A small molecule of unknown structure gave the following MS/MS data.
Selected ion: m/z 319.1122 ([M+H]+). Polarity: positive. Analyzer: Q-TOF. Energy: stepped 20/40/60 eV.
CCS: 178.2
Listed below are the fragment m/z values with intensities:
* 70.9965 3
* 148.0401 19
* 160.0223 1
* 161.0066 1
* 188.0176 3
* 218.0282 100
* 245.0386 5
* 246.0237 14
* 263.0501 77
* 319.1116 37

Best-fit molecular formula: C16H18N2O3S
Q: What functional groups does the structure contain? amide; benzene ring; thiazole
SMILES: s1cc(CC(=O)NC(C)(C)C)nc1-c1ccc2c(c1)OCO2
